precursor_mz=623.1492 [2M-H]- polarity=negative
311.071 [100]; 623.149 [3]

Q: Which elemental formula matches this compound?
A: C13H16N2O5S
Q: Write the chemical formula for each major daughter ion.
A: 311.071 C13H15N2O5S-
Q: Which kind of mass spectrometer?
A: Bruker timsTOF Pro 2
Q: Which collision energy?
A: 20 eV
Q: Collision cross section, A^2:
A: 236.1
